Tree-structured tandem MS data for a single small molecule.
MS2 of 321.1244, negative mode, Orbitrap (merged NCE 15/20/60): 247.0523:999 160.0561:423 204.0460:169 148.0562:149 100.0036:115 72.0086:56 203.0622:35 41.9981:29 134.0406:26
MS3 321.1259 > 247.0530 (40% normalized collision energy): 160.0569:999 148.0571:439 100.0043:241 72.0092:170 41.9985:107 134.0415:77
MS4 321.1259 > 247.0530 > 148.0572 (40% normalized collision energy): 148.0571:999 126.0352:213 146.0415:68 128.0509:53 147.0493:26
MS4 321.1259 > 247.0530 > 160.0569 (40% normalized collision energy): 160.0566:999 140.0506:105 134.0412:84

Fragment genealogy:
C16H18FN2O4- -(C4H10O)-> C12H8FN2O3- -(C3HNO3)-> C9H7FN-
C16H18FN2O4- -(C4H10O)-> C12H8FN2O3- -(C2HNO3)-> C10H7FN-
Q: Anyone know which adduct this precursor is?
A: [M-H]-
Q: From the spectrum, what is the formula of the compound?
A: C16H19FN2O4
Q: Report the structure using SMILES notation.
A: CC(C)(C)OC(=O)NC(Cc1c[nH]c2ccc(F)cc12)C(=O)O
